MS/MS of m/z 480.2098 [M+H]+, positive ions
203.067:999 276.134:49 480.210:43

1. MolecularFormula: C27H27F2N3O3
2. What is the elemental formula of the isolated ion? C27H28F2N3O3+
3. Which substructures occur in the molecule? ester, amide, methoxy, tertiary amine, benzene ring, piperazine, aryl fluoride
4. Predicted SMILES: COC(=O)c1ccccc1NC(=O)CN1CCN(C(c2ccc(F)cc2)c2ccc(F)cc2)CC1
5. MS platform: Orbitrap ID-X
6. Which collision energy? NCE 15%
